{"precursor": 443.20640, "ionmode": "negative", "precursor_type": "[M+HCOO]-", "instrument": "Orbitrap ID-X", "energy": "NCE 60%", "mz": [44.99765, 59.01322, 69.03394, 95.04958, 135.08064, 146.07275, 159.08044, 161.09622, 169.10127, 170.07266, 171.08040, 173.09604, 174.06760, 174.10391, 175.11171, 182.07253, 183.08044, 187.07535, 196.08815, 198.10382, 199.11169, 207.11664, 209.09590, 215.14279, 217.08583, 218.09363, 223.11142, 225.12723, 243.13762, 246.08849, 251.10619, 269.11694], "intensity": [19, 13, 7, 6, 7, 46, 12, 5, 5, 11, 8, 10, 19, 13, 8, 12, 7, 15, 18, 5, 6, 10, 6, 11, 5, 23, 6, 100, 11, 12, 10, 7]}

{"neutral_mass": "398.2093", "formula": "C24H30O5", "diagnostic_ions": "59.01322 = acetate or sugar cross-ring ion", "smiles": "CC#CCC(C)C(O)C=CC1C(O)CC2Oc3c(CCCC(=O)O)cccc3C21", "name": "beraprost"}
